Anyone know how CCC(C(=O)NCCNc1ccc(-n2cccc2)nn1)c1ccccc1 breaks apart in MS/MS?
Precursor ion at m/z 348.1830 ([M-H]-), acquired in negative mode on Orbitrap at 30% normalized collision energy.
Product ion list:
Faint [≤ 5 %]: 117.071
Moderate [5–30 %]: 348.185
Intense [> 30 %]: 41.998, 159.067, 202.110, 228.090
